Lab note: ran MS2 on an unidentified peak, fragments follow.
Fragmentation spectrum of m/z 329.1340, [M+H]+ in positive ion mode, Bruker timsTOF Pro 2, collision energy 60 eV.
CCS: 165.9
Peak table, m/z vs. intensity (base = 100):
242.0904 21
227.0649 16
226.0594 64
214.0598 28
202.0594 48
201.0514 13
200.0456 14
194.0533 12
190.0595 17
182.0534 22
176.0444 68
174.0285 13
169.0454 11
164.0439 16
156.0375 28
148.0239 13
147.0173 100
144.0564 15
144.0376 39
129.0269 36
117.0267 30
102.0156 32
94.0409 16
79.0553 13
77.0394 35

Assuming [M+H]+, subtracting the adduct gives 329.1340 - 1.0073 = 328.1267 Da for the neutral.
60 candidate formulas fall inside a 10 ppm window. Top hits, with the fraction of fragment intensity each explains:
C10H16F4N6O2 -1.1 ppm, 95%
C13H15F3N6O +2.4 ppm, 98%
C11H20N8S2 +4.5 ppm, 91%
C15H16N6O3 -5.1 ppm, 98%
Spectrum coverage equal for C13H15F3N6O and C15H16N6O3. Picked C13H15F3N6O, +2.4 ppm, RDBE 8.
What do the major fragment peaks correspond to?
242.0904 C11H11F3N3+, loss of C2H5N3O
226.0594 C10H7F3N3+, loss of C3H9N3O
214.0598 C9H7F3N3+, loss of C4H9N3O
202.0594 C8H7F3N3+, loss of C5H9N3O
190.0595 C7H7F3N3+, loss of C6H9N3O
176.0444 C6H5F3N3+, loss of C7H11N3O
147.0173 C5H2F3N2+, loss of C8H14N4O
It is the C13H15F3N6O compound drawn as OC1(Cn2ccnn2)CCCN(c2nccc(C(F)(F)F)n2)C1.
